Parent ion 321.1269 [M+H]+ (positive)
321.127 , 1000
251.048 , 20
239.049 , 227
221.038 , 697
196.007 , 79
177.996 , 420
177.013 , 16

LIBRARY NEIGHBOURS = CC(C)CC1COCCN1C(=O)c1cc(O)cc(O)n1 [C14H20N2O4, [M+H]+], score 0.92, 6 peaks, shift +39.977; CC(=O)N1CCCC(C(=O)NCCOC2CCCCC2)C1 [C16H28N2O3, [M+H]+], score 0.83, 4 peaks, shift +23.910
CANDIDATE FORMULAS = C16H20N2O3S (+0.5 ppm), C18H21ClO3 (+5.3 ppm), C13H19ClF2N4O (-6.0 ppm); 55 CHNOPSFCl formulas within 10 ppm
FORMULA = C16H20N2O3S
FRAGMENTS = 239.049 C10H11N2O3S+, 221.038 C10H9N2O2S+, 177.996 C8H4NO2S+
SMILES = c1(-c2nc(C(=O)N3CCOCC3CC(C)C)cs2)ccoc1
INSTRUMENT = Bruker timsTOF Pro 2
COLLISION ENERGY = 20 eV
CCS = 174.5
